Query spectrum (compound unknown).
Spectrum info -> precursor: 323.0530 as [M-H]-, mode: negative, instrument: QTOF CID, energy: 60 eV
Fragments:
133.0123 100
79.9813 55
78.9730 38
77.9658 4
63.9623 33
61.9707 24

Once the [M-H]- adduct is accounted for, M = 323.0530 + 1.0073 = 324.0603 Da.
Formula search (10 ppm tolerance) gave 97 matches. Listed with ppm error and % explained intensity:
C8H15F3N2O6S 0.0 ppm, 100%
C14H16N2O3S2 +0.1 ppm, 100%
C12H18FO5PS +1.9 ppm, 100%
C8H17N6O2PS2 +3.3 ppm, 100%
Result: C14H16N2O3S2 (+0.1 ppm, RDBE 8). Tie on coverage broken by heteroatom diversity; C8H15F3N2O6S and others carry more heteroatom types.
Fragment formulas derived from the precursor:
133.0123 C8H5S-, loss of C6H10N2O3S
79.9813 H2NO2S-, loss of C14H13NOS
78.9730 HNO2S-, loss of C14H14NOS
63.9623 O2S-, loss of C14H15N2OS
61.9707 NOS-, loss of C14H15NO2S
Proposed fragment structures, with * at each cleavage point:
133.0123 *c1cc2ccccc2s1
79.9813 *S(N)(=O)=O
78.9730 *S(N)(=O)=O
Record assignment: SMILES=NS(=O)(=O)CC1CCN(C(=O)c2cc3ccccc3s2)C1; formula=C14H16N2O3S2
